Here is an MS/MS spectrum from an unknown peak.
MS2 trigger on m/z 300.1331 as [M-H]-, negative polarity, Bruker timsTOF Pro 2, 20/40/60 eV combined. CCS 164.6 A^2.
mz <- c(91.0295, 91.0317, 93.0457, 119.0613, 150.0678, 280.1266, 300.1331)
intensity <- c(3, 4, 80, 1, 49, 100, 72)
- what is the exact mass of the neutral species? 301.1402
- Propose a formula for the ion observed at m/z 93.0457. C5H5N2-
- Deduce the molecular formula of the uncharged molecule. C14H18F3N3O
- Can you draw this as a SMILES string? CNC(=O)c1cccnc1NC1CCCC(C(F)(F)F)C1
- Putative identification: N-methyl-2-{[3-(trifluoromethyl)cyclohexyl]amino}pyridine-3-carboxamide
